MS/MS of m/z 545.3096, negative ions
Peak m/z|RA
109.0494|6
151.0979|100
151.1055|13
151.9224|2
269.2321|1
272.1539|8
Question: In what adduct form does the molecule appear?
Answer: [2M-H]-
Question: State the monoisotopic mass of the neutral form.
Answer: 273.1590
Question: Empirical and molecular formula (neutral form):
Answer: C14H19N5O
Question: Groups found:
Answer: tertiary amine; piperidine
Question: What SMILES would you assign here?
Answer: c1nc(C2CCCCN2Cc2cnoc2C2CC2)n[nH]1
Question: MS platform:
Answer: Bruker timsTOF Pro 2
Question: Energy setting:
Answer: 40 eV
